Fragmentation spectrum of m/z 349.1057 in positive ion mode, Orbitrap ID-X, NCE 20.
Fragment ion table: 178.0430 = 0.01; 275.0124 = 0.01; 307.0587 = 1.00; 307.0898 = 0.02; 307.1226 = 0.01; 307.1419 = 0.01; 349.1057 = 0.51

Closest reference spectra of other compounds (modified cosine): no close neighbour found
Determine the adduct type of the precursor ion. [M+H]+
What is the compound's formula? C16H17ClN4O3
Key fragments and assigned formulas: 307.0587 C13H12ClN4O3+
From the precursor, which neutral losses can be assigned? C3H6 (propene) to 307.0587
Molecular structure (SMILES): CC(C)n1c(Oc2ccccc2Cl)nc2c1c(=O)n(C)c(=O)n2C
State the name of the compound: 8-(2-chlorophenoxy)-7-isopropyl-1,3-dimethyl-3,7-dihydro-1H-purine-2,6-dione
